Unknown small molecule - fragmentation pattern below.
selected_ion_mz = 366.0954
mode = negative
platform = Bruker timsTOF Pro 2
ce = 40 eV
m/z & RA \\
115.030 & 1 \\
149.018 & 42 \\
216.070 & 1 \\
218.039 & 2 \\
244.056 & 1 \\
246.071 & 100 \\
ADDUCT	[M-H]-
NEUTRAL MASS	367.1024
PRECURSOR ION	C16H20N3O3S2-
FORMULA	C16H21N3O3S2
GROUPS	amide, sulfonamide, benzene ring, pyrrolidine, thiazole
SMILES	CCCCS(=O)(=O)N1CCCC1C(=O)Nc1ccc2ncsc2c1
